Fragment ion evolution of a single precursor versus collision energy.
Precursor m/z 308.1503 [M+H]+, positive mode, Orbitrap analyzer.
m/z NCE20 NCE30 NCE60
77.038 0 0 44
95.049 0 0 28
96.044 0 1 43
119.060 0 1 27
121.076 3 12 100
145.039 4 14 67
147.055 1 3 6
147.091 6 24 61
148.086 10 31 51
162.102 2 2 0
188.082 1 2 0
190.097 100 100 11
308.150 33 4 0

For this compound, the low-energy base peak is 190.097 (C10H12N3O+) and the high-energy base peak is 121.076 (C7H9N2+).
1. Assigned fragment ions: 190.097 C10H12N3O+, 148.086 C8H10N3+, 147.091 C9H11N2+, 145.039 C8H5N2O+, 121.076 C7H9N2+, 119.060 C7H7N2+, 77.038 C6H5+
2. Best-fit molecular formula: C17H17N5O
3. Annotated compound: 1-(3-PHENYL-1,2,4-OXADIAZOL-5-YL)-4-(PYRIDIN-2-YL)PIPERAZINE
4. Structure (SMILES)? c1ccc(-c2noc(N3CCN(c4ccccn4)CC3)n2)cc1
